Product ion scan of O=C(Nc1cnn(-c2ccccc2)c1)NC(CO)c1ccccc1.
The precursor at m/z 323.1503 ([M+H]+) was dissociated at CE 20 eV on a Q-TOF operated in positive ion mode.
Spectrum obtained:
| m/z | rel. int. | ion |
|---|---|---|
| 103.055 | 6 | C8H7+ |
| 120.081 | 6 | C8H10N+ |
| 121.065 | 29 | C8H9O+ |
| 138.092 | 5 | C8H12NO+ |
| 160.087 | 16 | C9H10N3+ |
| 186.067 | 79 | C10H8N3O+ |
| 203.093 | 100 | C10H11N4O+ |
| 323.151 | 53 | C18H19N4O2+ |
